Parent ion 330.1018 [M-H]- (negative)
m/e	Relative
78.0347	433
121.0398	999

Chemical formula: C17H18ClN3O2
Which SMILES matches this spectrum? CC(C)(CNC(=O)c1ccc(C(N)=O)nc1)c1cccc(Cl)c1
Instrument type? Bruker timsTOF Pro 2
Energy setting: 60 eV
CCS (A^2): 184.1
